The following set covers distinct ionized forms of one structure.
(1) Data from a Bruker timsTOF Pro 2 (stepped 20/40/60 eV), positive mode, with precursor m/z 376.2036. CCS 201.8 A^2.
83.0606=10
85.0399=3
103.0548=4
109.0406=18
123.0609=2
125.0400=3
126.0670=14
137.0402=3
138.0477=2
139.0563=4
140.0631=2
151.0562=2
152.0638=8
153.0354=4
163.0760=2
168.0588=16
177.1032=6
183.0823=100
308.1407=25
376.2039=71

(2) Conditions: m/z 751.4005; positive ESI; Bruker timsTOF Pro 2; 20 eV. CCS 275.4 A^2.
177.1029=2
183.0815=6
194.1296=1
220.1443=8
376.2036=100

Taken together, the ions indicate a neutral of 375.1963 from 376.2036 as [M+H]+; 375.1966 from 751.4005 as [2M+H]+.
{"formula": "C20H26FN3O3", "fragments": "from the [2M+H]+ precursor, 376.2036 C20H27FN3O3+; 220.1443 C12H18N3O+; 183.0815 C10H12FO2+", "smiles": "COc1cc(F)c(C(C)NC(=O)c2cnn(C3CCCC3)c2C)cc1OC"}
